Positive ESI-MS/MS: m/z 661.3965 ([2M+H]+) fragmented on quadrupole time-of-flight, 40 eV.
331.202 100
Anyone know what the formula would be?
C19H26N2O3
Determine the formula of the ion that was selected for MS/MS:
C38H53N4O6+
MS2 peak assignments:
331.202 C19H27N2O3+
